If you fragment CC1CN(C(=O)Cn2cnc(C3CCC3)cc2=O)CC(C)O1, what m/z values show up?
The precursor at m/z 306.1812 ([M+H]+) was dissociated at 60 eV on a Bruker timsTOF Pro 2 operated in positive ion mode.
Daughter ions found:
[68.0499, 183] C4H6N+; [70.0654, 356] C4H8N+
[71.0729, 158] C4H9N+; [77.0389, 240]
[96.0451, 999] C5H6NO+; [110.0973, 308] C7H12N+
[128.1079, 884] C7H14NO+; [135.0561, 337] C7H7N2O+
Collision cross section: 180.2
